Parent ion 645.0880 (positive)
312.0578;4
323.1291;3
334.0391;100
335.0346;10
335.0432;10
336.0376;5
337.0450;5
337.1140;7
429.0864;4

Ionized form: [2M+Na]+. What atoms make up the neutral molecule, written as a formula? C13H14ClN3O2S. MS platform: Bruker timsTOF Pro 2. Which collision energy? 20 eV. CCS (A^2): 231.0.
